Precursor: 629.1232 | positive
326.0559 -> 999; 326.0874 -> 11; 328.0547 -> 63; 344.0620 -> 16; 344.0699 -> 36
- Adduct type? [2M+Na]+
- Give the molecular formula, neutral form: C16H14ClNO3
- Which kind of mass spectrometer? Bruker timsTOF Pro 2
- CE: stepped 20/40/60 eV
- Collision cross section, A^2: 228.9
